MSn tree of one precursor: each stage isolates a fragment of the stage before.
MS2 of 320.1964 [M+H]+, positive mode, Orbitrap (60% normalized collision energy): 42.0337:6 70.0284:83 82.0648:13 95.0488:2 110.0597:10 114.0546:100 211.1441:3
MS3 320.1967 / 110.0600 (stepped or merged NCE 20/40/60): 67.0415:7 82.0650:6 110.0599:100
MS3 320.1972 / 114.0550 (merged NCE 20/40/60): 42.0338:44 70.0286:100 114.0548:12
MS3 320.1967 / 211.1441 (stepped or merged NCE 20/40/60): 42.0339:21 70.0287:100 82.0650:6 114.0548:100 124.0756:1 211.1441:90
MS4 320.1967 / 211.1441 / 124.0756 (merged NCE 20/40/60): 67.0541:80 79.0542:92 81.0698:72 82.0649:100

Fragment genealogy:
C17H26N3O3+, minus C11H18N2O2 gives C6H8NO+
C17H26N3O3+, minus C12H18N2O gives C5H8NO2+
C17H26N3O3+, minus C6H7NO gives C11H19N2O2+, minus C4H9NO gives C7H10NO+
Formula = C17H25N3O3
Smiles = Cc1cnccc1OCC1CCN(C(=O)N2CCOCC2)CC1
